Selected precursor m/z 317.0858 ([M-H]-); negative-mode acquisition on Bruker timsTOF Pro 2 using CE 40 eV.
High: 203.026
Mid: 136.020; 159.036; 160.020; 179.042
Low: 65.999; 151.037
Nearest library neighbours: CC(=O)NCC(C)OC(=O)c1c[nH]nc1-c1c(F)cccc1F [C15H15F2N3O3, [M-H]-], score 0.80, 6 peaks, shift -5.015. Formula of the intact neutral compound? C15H12F2N4O2. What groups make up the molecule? ester, benzene ring, pyrazole, aryl fluoride. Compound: 2-(1H-pyrazol-4-yl)ethyl 3-(2,6-difluorophenyl)-1H-pyrazole-4-carboxylate. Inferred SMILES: O=C(OCCc1cn[nH]c1)c1c[nH]nc1-c1c(F)cccc1F.
